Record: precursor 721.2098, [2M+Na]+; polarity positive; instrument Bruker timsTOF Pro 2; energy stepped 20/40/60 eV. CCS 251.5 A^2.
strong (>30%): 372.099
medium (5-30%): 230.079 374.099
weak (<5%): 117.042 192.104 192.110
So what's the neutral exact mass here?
349.1096
Formula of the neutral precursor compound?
C16H19N3O4S
Structural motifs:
amide; sulfonamide; benzene ring; pyridine
Translate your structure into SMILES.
CCOc1cccc(C(=O)NCCS(=O)(=O)Nc2ccccn2)c1
What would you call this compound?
3-ethoxy-N-{2-[(pyridin-2-yl)sulfamoyl]ethyl}benzamide
